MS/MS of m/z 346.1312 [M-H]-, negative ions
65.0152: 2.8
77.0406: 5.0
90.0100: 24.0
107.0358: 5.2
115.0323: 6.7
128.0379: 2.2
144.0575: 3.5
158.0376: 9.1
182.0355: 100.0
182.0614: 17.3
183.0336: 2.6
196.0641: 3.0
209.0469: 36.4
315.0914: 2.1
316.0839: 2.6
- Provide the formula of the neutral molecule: C19H17N5O2
- Write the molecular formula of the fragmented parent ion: C19H16N5O2-
- Major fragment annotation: 209.0469 C11H5N4O-, 182.0355 C10H4N3O-, 90.0100 C4N3-
- Compound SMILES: COC(C(=O)Nc1ccc(-n2cc(C#N)c(N)n2)cc1)c1ccccc1
- MS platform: Bruker timsTOF Pro 2
- CE: 60 eV
- Collision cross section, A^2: 205.8
